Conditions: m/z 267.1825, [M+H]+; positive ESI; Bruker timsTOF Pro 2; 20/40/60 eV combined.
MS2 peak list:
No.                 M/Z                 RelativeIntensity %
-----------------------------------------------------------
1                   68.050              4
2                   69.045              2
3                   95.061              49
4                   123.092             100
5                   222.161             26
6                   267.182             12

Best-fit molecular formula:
C13H22N4O2
Any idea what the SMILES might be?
CCn1cc(CCN2CCOC(C)C2C(N)=O)cn1
Title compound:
(2R,3S)-4-[2-(1-ethyl-1H-pyrazol-4-yl)ethyl]-2-methylmorpholine-3-carboxamide
